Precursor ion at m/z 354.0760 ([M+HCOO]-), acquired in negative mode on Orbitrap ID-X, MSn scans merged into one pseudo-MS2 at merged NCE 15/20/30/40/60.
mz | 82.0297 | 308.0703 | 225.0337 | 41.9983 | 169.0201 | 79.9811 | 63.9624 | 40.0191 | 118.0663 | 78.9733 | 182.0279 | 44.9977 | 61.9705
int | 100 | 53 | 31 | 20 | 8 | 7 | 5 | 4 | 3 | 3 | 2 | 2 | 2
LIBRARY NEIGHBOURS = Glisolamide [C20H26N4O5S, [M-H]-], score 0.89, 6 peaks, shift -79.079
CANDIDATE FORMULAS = C13H15N3O4S (-1.7 ppm), C10H13F2N3O6 (+1.8 ppm), C12H13FN5O2P (-4.2 ppm), C13H13ClFN5O (-4.8 ppm), C17H7N7 (+4.9 ppm); 30 CHNOPSFCl formulas within 5 ppm
FORMULA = C13H15N3O4S
FRAGMENTS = 308.0703 C13H14N3O4S-; 225.0337 C9H9N2O3S-; 169.0201 C7H7NO2S-; 82.0297 C4H4NO-; 41.9983 CNO-
